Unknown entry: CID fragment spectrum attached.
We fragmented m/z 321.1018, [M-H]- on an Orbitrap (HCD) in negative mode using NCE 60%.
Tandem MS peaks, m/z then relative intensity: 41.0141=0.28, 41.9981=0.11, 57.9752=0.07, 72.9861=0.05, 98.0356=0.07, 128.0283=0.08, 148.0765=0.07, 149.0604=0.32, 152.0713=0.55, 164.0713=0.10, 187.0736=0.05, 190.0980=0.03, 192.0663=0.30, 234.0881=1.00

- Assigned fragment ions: 192.0663 C10H10NO3-, 152.0713 C8H10NO2-, 149.0604 C9H9O2-, 41.9981 CNO-, 41.0141 CHN2-
- From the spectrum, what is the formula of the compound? C14H18N4O3S
- Please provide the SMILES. N(C(=O)CN1C(=O)C2CCCCC2C1=O)c1nnc(CC)s1
